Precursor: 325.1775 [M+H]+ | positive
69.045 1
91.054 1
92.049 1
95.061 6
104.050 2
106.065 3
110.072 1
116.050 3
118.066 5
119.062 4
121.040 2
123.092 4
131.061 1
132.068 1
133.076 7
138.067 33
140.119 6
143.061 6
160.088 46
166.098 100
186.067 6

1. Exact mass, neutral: 324.1699
2. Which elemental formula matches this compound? C17H20N6O
3. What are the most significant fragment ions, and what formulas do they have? 186.067 C10H8N3O+, 166.098 C8H12N3O+, 160.088 C9H10N3+, 138.067 C6H8N3O+, 95.061 C5H7N2+
4. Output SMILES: CCn1nc(C)c(NC(=O)Nc2ccn(-c3ccccc3)n2)c1C
5. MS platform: Bruker timsTOF Pro 2
6. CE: 40 eV
7. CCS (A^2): 183.4
